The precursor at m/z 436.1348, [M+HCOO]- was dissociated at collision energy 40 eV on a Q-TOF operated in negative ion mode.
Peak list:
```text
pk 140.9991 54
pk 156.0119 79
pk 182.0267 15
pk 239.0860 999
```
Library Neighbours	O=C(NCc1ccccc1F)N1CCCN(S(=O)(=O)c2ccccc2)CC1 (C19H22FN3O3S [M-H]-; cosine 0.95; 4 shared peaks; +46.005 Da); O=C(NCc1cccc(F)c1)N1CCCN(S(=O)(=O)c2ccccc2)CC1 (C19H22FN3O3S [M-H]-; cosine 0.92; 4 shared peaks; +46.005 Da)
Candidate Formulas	C19H22FN3O3S (0.0 ppm), C16H20F3N3O5 (+2.8 ppm), C11H21N9O5S (-5.2 ppm), C23H22NO3P (+7.3 ppm); 125 CHNOPSFCl formulas within 10 ppm
Formula	C19H22FN3O3S
Precursor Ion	C20H23FN3O5S-
Fragments	239.0860 C11H15N2O2S-, 156.0119 C6H6NO2S-
Smiles	O=C(NCc1ccc(F)cc1)N1CCCN(S(=O)(=O)c2ccccc2)CC1
